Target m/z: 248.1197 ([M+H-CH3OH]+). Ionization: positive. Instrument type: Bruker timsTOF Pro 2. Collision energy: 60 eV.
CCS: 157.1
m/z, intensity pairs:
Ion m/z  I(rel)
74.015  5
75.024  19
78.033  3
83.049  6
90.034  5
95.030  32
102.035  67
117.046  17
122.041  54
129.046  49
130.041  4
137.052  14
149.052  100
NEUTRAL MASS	279.1383
FORMULA	C14H18FN3O2
PRECURSOR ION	C13H15FN3O+
FRAGMENTS	149.052 C8H6FN2+, 137.052 C7H6FN2+, 83.049 C5H7O+
GROUPS	amide; methoxy; benzene ring; imidazole; aryl fluoride
SMILES	CC(C)(CC(=O)NCc1nc2c(F)cccc2[nH]1)OC
